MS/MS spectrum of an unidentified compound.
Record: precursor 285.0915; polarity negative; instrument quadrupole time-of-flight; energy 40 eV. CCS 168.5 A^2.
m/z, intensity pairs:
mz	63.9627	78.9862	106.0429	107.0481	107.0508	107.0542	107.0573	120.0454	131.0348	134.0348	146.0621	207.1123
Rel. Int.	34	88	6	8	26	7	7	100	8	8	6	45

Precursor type [M-H]-; M(neutral) = 285.0915 + 1.0073 = 286.0988 Da.
A 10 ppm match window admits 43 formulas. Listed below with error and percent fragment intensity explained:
C12H18N2O4S +0.2 ppm, 98%
C11H16FN4O2P -2.5 ppm, 71%
C11H21F2O2PS +6.9 ppm, 65%
C10H15FN6OS -8.5 ppm, 62%
C10H17F3N2O2S +8.7 ppm, 65%
Alternative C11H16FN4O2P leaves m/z 63.9627 unexplained; C12H18N2O4S annotates it as O2S-.
The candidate C12H18N2O4S wins on explained fragment intensity; error +0.2 ppm, RDBE 5.
Interpretation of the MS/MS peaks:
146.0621 C9H8NO-, loss of C3H9NO3S
120.0454 C7H6NO-, loss of C5H11NO3S
107.0508 C7H7O-, loss of C5H10N2O3S
78.9862 CH3O2S-, loss of C11H14N2O2
63.9627 O2S-, loss of C12H17N2O2
Q: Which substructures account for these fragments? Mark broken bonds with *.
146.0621 *CC(=O)NCc1ccc(*)cc1
120.0454 *NCc1ccc(O*)cc1
107.0508 *c1ccc(OC)cc1
78.9862 *S(C)(=O)=O
This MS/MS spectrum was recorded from COc1ccc(CNC(=O)CN(C)S(C)(=O)=O)cc1, which has the formula C12H18N2O4S.
